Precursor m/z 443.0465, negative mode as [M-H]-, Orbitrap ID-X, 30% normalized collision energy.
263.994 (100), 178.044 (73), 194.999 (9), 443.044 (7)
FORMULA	C17H15F3N4O3S2
FRAGMENTS	178.044 C8H8N3S-
RDBE	11
SMILES	Cc1nnc2sc(C(=O)NCc3ccc(S(=O)(=O)C(F)(F)F)cc3)c(N)c2c1C
